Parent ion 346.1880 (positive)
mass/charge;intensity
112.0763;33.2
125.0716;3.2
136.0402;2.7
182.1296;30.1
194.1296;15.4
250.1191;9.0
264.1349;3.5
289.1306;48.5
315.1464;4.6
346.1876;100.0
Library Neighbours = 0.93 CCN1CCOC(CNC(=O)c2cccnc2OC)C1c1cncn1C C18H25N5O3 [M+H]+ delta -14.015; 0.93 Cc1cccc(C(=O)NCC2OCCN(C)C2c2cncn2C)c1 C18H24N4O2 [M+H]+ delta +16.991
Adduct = [M+H]+
Candidate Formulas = C17H23N5O3 (+1.8 ppm), C15H28N3O4P (-3.0 ppm), C16H28ClN3O3 (-3.5 ppm); 37 CHNOPSFCl formulas within 10 ppm
Formula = C17H23N5O3
Fragments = 289.1306 C14H17N4O3+; 182.1296 C9H16N3O+; 112.0763 C6H10NO+
Smiles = COc1ncccc1C(=O)NCC1OCCN(C)C1c1cncn1C
Name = 2-methoxy-N-{[(2S,3S)-4-methyl-3-(1-methyl-1H-imidazol-5-yl)morpholin-2-yl]methyl}pyridine-3-carboxamide
Instrument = Bruker timsTOF Pro 2
Collision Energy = 20 eV
Ccs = 181.4
